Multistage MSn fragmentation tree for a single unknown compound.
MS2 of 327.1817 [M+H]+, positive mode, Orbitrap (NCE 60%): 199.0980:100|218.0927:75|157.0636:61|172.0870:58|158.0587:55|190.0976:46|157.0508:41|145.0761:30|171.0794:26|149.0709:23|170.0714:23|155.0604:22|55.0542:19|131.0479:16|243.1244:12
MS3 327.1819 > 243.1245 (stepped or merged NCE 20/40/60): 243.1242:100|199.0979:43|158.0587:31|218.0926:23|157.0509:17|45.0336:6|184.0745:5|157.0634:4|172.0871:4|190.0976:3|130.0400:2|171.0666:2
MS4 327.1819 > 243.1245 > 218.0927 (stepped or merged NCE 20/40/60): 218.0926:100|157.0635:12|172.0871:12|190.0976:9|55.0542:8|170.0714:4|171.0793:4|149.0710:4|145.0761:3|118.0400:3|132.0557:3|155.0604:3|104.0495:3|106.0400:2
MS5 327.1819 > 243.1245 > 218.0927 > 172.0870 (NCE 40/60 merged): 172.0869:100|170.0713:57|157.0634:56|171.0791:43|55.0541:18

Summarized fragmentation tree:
C18H23N4O2+ -(C5H8O)-> C13H15N4O+
1. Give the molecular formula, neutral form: C18H22N4O2
2. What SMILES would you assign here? O=C(c1ccnc2nc(CC3CC3)[nH]c12)N1CCOCC12CCC2
